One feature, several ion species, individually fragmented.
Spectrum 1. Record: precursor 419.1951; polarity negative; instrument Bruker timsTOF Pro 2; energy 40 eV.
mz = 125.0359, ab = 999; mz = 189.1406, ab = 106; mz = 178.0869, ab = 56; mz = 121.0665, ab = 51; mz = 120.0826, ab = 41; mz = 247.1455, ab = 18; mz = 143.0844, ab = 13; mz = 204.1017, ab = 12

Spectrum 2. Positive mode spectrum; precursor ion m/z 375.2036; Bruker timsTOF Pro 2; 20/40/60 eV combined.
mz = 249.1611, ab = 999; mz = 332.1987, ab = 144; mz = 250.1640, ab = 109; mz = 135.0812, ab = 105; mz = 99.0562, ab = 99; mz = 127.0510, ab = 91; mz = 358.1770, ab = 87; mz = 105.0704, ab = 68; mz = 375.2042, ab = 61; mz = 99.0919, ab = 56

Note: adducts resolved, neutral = 374.1969 from 419.1951 as [M+HCOO]-; 374.1963 from 375.2036 as [M+H]+.
Q: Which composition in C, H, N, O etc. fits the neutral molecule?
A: C19H26N4O4
Q: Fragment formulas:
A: from the [M+HCOO]- precursor, 189.1406 C12H17N2-; 178.0869 C10H12NO2-; 125.0359 C5H5N2O2-; 121.0665 C8H9O-; 120.0826 C8H10N-
Q: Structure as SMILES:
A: Cc1cc(C)cc(OCC(=O)N2CCN(C(=O)C3(NC(N)=O)CC3)CC2)c1
